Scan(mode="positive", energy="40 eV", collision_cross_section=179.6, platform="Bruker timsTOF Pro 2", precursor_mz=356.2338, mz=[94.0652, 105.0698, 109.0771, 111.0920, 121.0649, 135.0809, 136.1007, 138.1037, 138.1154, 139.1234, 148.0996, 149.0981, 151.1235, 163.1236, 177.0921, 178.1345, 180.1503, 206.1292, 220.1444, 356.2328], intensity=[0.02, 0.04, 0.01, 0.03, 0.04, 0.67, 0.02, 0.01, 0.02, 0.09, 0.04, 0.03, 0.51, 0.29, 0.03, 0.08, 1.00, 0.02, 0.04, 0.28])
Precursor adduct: [M+H]+. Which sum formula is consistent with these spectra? C21H29N3O2. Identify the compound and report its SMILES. CC(C)c1nc2c(n1C)CCN(C(=O)CC(C)c1cccc(OC)c1)C2.
